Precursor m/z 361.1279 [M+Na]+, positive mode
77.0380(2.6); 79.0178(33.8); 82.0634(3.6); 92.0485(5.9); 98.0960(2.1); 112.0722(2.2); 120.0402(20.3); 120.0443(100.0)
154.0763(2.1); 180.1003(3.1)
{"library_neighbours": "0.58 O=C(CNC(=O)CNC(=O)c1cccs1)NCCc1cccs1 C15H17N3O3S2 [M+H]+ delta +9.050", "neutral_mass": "338.1379", "formula": "C18H18N4O3", "groups": "amide, benzene ring, pyridine", "smiles": "c1cc2c(cc1C(=O)NC(c1nnc3ccccn13)C(C)C)OCO2", "name": "N-(2-methyl-1-{[1,2,4]triazolo[4,3-a]pyridin-3-yl}propyl)-1,3-dioxaindane-5-carboxamide", "instrument": "Bruker timsTOF Pro 2", "collision_energy": "60 eV", "ccs": "191.2"}
